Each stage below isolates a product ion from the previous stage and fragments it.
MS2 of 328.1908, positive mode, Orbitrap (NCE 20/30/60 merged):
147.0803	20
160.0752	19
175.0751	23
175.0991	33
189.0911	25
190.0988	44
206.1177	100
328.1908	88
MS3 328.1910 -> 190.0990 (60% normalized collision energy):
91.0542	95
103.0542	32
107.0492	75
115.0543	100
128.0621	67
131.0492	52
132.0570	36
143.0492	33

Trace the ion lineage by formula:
C20H26NO3+ -(C8H12NO)-> C12H14O2+
{"adduct": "[M+H]+", "formula": "C20H25NO3", "smiles": "CCc1ccc(OCC2NCCc3cc(OC)c(OC)cc32)cc1"}
